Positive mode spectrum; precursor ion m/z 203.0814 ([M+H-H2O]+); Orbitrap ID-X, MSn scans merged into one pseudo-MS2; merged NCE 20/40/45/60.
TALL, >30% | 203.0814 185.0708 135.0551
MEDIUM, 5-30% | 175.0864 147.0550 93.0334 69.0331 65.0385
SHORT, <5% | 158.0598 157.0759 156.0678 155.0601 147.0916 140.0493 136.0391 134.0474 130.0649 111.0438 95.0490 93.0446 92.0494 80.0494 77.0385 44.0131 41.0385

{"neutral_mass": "220.0848", "formula": "C11H12N2O3", "rdbe": "7", "groups": "carboxylic acid, benzene ring", "smiles": "O=C(O)CCCNc1nc2ccccc2o1"}
